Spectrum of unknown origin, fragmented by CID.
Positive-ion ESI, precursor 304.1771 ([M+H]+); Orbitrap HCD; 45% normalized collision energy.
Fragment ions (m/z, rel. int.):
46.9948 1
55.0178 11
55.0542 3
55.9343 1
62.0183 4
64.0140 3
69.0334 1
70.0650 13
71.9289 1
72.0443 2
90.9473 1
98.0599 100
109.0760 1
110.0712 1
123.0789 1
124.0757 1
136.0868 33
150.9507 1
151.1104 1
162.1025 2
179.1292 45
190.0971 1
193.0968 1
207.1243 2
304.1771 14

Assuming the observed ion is [M+H]+, M is 304.1771 - 1.0073 = 303.1698 Da.
Candidates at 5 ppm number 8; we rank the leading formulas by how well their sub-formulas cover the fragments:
C15H21N5O2 +1.0 ppm, 95%
C12H22FN5O3 -2.8 ppm, 93%
C13H26N3O3P -4.5 ppm, 73%
Equal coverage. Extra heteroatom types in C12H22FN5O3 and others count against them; C15H21N5O2 stands (+1.0 ppm, RDBE 8).
Sub-formulas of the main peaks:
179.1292 C9H15N4+, loss of C6H7NO2
136.0868 C7H10N3+, loss of C8H12N2O2
98.0599 C5H8NO+, loss of C10H14N4O
70.0650 C4H8N+, loss of C11H14N4O2
55.0178 C3H3O+, loss of C12H19N5O
Structure: Cc1nccc(N2CCN(C(=O)C3CCCC(=O)N3)CC2)n1 (C15H21N5O2).
